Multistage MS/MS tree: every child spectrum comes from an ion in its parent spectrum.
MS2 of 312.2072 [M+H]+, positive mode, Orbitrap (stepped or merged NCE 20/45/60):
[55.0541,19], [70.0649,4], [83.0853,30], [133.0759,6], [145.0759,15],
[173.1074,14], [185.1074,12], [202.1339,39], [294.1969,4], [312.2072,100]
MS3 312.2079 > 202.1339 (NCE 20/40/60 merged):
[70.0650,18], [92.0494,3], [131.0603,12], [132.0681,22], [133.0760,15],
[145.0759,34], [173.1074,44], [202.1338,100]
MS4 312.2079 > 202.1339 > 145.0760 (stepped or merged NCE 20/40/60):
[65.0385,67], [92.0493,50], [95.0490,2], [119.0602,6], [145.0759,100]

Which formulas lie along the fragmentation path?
C19H26N3O+ -(C7H10O)-> C12H16N3+ -(C3H7N)-> C9H9N2+
- Which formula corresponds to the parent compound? C19H25N3O
- Structure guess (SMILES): O=C(C1CCCCC1)N1CCCC(c2nc3ccccc3[nH]2)C1
